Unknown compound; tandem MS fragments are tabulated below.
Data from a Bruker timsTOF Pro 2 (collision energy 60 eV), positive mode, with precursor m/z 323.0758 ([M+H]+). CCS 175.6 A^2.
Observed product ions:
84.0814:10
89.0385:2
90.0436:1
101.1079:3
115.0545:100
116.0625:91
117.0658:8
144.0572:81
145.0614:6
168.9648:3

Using [M+H]+, the arithmetic 323.0758 - 1.0073 gives 322.0685 Da for M.
Elemental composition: C15H19BrN2O, +1.4 ppm, RDBE 7.
Observed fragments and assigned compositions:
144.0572 C10H8O+, loss of C5H12BrN2
116.0625 C9H8+, loss of C6H12BrN2O
115.0545 C9H7+, loss of C6H13BrN2O
84.0814 C5H10N+, loss of C10H10BrNO
Fragments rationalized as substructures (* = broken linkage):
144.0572 *C(=O)C1CC1c1cccc(*)c1
116.0625 *c1cccc(C2CC2*)c1
115.0545 *c1cccc(C2CC2*)c1
Thus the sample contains 1-{1-[2-(3-bromophenyl)cyclopropanecarbonyl]pyrrolidin-3-yl}methanamine (C15H19BrN2O), drawn as NCC1CCN(C(=O)C2CC2c2cccc(Br)c2)C1.
